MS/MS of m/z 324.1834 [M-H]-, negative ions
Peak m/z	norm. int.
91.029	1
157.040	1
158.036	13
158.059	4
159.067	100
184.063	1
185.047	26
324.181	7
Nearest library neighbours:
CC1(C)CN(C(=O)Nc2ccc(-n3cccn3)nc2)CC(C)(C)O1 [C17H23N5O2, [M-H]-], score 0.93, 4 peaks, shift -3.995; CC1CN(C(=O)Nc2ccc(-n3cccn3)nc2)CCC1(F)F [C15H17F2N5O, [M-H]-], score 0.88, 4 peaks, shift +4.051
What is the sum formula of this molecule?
C18H23N5O
Fragment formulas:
185.047 C9H5N4O-, 159.067 C8H7N4-
Loss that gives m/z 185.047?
C9H17N
Can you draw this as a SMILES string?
CC(C)C1N(C(=O)Nc2ccc(-n3cccn3)nc2)CC12CCC2
Instrument:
Bruker timsTOF Pro 2
Which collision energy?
40 eV
Collision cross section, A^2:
198.1
